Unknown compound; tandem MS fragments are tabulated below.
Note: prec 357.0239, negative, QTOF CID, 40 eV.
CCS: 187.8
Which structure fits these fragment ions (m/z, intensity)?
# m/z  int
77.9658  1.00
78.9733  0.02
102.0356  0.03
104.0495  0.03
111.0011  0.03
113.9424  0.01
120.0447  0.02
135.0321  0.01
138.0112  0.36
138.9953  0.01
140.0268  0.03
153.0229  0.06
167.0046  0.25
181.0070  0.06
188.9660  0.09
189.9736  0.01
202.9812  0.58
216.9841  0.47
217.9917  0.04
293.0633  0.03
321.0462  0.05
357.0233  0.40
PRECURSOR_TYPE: [M-H]-
Deduce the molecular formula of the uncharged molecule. C15H16Cl2N2O2S
Substructures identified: secondary amine; sulfonamide; benzene ring; aryl chloride
Enter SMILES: CC(NCc1ccc(S(N)(=O)=O)c(Cl)c1)c1cccc(Cl)c1
